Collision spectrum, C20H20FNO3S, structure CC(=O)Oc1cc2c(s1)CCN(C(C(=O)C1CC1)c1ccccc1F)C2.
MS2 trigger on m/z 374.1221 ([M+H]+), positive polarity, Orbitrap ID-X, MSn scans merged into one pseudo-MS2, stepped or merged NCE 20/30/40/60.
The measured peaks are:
149.0758 100
109.0446 94
177.0708 70
206.0973 48
83.0290 39
149.0395 30
57.0134 20
135.0603 19
115.0540 18
75.0227 12
63.0228 10
134.0524 9
